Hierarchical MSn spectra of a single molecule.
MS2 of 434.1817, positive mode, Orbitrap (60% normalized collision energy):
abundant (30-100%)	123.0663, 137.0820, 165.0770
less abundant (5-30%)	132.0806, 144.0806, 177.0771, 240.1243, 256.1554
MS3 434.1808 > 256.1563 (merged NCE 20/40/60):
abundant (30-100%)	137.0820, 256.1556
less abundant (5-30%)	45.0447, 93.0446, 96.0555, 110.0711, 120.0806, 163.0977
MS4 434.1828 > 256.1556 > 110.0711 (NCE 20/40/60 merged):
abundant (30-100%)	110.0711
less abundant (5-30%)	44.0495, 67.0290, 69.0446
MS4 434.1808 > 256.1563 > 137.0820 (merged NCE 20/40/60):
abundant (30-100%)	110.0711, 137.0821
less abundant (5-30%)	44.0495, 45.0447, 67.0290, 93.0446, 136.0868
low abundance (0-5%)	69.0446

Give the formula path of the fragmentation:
C23H24N5O4+ -(C9H6O4)-> C14H18N5+ -(C9H10N2)-> C5H8N3+
C23H24N5O4+ -(C9H6O4)-> C14H18N5+ -(C8H9N)-> C6H9N4+
{"adduct": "[M+H]+", "formula": "C23H23N5O4", "smiles": "O=C(COc1ccc2c(c1)OCO2)Nc1cc(N2CCN(c3ccccc3)CC2)ncn1"}
